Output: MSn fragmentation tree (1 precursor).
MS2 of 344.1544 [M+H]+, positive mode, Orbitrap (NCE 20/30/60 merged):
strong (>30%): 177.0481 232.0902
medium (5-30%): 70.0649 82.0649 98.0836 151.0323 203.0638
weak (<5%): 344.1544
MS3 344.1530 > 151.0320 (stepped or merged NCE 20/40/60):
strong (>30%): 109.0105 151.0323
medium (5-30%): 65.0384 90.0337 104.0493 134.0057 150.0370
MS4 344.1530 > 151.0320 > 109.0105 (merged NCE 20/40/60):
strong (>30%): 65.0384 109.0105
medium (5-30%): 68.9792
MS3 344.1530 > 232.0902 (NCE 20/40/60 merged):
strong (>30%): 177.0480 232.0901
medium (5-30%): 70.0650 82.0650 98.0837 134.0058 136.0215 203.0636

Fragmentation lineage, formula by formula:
C17H22N5OS+ -(C10H15N3O)-> C7H7N2S+ -(CH2N2)-> C6H5S+
C17H22N5OS+ -(C5H8N2O)-> C12H14N3S+
Molecular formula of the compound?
C17H21N5OS
Structure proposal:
CC(C)c1noc(CN2CCN(c3nsc4ccccc34)CC2)n1
